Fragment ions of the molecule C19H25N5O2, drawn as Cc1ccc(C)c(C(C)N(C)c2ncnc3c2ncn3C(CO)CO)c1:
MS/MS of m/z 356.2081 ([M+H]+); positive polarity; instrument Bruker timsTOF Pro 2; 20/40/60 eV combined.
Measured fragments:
FAINT, ≤ 5 %	131.0862 [C10H11+], 123.0669, 105.0705 [C8H9+], 94.0407
MODERATE, 5–30 %	356.2087 [C19H26N5O2+], 133.1019 [C10H13+]
INTENSE, > 30 %	224.1155 [C9H14N5O2+], 150.0782 [C6H8N5+]
